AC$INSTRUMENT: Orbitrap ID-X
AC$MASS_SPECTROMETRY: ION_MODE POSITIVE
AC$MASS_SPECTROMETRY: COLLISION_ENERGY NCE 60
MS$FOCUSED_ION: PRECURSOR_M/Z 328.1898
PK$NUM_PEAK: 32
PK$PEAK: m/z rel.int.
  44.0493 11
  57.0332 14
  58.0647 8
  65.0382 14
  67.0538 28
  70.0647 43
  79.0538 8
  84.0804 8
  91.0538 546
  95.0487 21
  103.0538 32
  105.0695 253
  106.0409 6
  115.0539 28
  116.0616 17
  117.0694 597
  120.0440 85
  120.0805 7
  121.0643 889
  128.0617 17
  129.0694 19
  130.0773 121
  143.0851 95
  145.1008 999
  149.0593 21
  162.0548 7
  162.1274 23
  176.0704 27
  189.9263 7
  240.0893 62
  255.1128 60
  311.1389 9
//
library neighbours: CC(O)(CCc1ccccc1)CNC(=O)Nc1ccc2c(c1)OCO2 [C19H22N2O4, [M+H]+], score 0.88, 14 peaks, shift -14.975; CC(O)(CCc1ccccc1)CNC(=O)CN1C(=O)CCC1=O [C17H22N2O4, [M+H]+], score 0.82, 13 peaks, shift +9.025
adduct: [M+H]+
neutral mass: 327.1834
formula: C20H25NO3
groups: amide, alcohol, methoxy, benzene ring
smiles: COc1cccc(CC(=O)NCC(C)(O)CCc2ccccc2)c1
